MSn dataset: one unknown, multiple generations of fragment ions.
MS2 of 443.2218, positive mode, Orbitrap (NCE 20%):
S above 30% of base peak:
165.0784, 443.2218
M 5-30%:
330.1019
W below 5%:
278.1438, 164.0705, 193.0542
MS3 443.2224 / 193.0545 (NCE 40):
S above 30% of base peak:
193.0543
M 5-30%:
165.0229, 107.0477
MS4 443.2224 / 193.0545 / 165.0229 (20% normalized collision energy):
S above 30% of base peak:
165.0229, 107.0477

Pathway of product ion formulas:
C22H31N6O2S+, minus C14H22N2O2 gives C8H9N4S+, minus C2H4 gives C6H5N4S+
Adduct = [M+H]+
Formula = C22H30N6O2S
Smiles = CN(C)c1cc2c(cc1Sc1nc3c(N)nccc3n1CCNCC(C)(C)C)OCO2
